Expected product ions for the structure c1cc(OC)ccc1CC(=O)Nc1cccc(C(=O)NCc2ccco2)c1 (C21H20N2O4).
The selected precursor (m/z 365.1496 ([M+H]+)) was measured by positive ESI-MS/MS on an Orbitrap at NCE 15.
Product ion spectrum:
mzs = { 81.033,268.097,297.124,365.150 };
intensities = { 9,100,14,7 };
ion = ["C5H5O+","C16H14NO3+","C17H17N2O3+","C21H21N2O4+"]
